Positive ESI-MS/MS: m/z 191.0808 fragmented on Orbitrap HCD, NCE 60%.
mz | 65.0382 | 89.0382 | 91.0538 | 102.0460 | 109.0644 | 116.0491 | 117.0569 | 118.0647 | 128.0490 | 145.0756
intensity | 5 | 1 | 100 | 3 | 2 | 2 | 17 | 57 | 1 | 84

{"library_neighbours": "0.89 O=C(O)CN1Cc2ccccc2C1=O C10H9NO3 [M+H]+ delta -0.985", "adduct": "[M+H]+", "candidate_formulas": "C5H11ClN6 (+0.8 ppm), C5H10F4N2O (+3.1 ppm), C10H10N2O2 (-3.7 ppm)", "formula": "C10H10N2O2", "precursor_ion": "C10H11N2O2+", "fragments": "145.0756 C9H9N2+", "neutral_losses": "CH2O2 (formic acid (or H2O + CO)) to 145.0756", "smiles": "c1cccc2c1c(CC(=O)O)nn2C"}
